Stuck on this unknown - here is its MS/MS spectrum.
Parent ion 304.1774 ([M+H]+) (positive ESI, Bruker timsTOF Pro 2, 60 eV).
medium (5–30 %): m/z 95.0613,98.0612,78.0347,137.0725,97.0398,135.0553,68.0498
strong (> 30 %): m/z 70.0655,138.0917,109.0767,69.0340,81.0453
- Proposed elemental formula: C15H21N5O2
- SMILES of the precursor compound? N1(C(=O)CCCn2cccn2)CCCC1c1noc(CC)n1
